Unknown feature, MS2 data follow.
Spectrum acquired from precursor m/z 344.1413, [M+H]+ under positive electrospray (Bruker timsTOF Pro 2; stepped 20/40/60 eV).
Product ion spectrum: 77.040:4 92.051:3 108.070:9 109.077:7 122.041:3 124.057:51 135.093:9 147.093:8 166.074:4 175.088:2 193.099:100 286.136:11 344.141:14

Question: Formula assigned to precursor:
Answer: C18H19FN3O3+
Question: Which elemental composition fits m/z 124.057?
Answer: C7H7FN+
Question: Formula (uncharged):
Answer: C18H18FN3O3
Question: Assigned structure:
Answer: O=C(CO)Nc1cccc(NC2CCN(c3ccccc3F)C2=O)c1
